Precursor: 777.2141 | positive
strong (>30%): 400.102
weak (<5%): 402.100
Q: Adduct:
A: [2M+Na]+
Q: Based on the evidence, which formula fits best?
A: C19H23NO3S2
Q: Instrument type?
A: Bruker timsTOF Pro 2
Q: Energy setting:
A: 40 eV
Q: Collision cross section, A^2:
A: 281.7
